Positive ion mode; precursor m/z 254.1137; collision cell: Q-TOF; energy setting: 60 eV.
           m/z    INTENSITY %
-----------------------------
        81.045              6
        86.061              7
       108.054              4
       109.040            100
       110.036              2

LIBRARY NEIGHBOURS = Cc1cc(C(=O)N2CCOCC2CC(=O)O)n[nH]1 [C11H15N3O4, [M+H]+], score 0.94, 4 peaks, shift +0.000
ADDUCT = [M+H]+
CANDIDATE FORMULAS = C11H15N3O4 (+0.7 ppm), C12H11N7 (-4.6 ppm), C9H20FN3S2 (-7.3 ppm), C11H18ClF2NO (+7.6 ppm); 14 CHNOPSFCl formulas within 10 ppm
FORMULA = C11H15N3O4
SMILES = Cc1cn[nH]c1C(=O)N1CCOCC1CC(=O)O
